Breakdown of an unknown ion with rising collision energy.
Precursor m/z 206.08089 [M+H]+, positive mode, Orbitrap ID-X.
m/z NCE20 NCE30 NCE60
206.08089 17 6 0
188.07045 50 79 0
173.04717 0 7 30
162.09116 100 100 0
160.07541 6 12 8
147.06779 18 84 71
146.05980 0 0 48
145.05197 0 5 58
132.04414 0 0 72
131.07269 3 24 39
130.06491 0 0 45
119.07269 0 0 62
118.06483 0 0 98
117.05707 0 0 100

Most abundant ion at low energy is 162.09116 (C10H12NO+); at high energy it is 117.05707 (C8H7N+).
{"fragments": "188.07045 C11H10NO2+, 173.04717 C10H7NO2+, 162.09116 C10H12NO+, 160.07541 C10H10NO+, 147.06779 C9H9NO+, 146.05980 C9H8NO+, 145.05197 C9H7NO+, 132.04414 C8H6NO+", "formula": "C11H11NO3", "smiles": "COc1ccc2[nH]c(C)c(C(=O)O)c2c1"}
